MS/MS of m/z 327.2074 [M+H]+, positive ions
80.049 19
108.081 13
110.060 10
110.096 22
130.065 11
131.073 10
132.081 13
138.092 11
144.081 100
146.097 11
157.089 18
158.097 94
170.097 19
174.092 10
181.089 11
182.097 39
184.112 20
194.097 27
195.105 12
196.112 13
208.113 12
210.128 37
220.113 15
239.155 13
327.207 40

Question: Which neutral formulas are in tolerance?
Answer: C14H32Cl2N4 (-0.9 ppm), C12H28ClFN6O (+1.3 ppm), C20H26N2O2 (+2.1 ppm), C10H27FN8OS (-3.5 ppm), C15H27ClN6 (+4.8 ppm); 15 CHNOPSFCl formulas within 5 ppm
Question: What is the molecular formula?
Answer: C20H26N2O2
Question: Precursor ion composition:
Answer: C20H27N2O2+
Question: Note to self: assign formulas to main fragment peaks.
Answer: 182.097 C13H12N+, 158.097 C11H12N+, 144.081 C10H10N+
Question: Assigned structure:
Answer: CCC1C2CC3C4N(C)c5ccccc5C45CC(C2C5O)N3C1O
Question: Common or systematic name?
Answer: Aritmina
Question: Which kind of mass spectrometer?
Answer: Orbitrap ID-X
Question: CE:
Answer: NCE 60
